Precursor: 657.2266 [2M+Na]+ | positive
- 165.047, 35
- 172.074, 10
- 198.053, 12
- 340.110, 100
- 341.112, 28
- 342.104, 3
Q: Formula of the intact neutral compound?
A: C16H19N3O2S
Q: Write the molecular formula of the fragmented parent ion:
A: C32H38N6NaO4S2+
Q: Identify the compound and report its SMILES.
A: CCCc1csc(NC(=O)NC2c3ccccc3CC2O)n1
Q: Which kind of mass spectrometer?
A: Bruker timsTOF Pro 2
Q: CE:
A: stepped 20/40/60 eV
Q: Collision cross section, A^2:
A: 261.7
